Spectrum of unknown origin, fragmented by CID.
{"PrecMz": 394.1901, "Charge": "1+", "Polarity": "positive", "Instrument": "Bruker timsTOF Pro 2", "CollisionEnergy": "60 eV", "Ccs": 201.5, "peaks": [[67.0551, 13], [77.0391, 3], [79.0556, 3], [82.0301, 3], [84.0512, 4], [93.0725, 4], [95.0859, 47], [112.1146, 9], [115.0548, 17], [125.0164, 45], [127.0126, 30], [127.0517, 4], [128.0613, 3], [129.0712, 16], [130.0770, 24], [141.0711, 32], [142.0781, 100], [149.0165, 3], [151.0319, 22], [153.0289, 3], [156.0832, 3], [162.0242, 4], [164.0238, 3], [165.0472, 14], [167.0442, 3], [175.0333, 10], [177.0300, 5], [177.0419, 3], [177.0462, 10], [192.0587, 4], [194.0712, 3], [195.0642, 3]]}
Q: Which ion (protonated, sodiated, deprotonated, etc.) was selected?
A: [M+H]+
Q: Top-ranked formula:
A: C20H28ClN3O3
Q: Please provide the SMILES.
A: NCCC1CCC(NC(=O)C(=O)N2CC(CO)C(c3ccc(Cl)cc3)C2)C1
